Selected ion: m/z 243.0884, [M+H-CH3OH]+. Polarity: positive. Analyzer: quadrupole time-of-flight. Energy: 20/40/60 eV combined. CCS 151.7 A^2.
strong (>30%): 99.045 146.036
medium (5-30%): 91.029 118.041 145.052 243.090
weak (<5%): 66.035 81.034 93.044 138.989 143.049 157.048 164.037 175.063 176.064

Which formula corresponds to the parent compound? C13H14N4O3
Structure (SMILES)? COC(=O)C1(CNC(=O)c2cc3ncccn3n2)CC1
Identity: methyl 1-[({pyrazolo[1,5-a]pyrimidin-2-yl}formamido)methyl]cyclopropane-1-carboxylate
